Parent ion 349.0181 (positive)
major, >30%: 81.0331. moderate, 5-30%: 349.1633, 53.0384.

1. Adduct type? [M+H]+
2. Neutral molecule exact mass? 348.0110
3. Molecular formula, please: C15H13BrN2O3
4. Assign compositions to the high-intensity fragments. 81.0331 C5H5O+; 53.0384 C4H5+
5. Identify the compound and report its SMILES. C1(=O)CC(NCc2ccco2)C(=O)N1c1ccc(Br)cc1
6. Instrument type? Orbitrap ID-X
7. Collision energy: NCE 20/30/60 merged
